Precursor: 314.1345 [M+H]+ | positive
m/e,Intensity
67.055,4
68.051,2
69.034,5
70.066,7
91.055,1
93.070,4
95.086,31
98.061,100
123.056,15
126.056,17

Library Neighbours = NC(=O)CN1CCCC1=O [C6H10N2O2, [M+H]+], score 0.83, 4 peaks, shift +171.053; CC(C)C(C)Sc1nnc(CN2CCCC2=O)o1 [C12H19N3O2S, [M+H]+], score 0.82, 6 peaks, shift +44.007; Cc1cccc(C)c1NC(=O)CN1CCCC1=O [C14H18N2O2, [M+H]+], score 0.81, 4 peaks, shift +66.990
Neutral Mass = 313.1260
Formula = C14H20FN3O2S
Fragments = 123.056 C6H7N2O+, 98.061 C5H8NO+, 95.086 C7H11+
Rdbe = 6
Smiles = O=C1CCCN1Cc1nnc(SCC2(F)CCCCC2)o1
Instrument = Bruker timsTOF Pro 2
Collision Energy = 40 eV
Ccs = 173.7
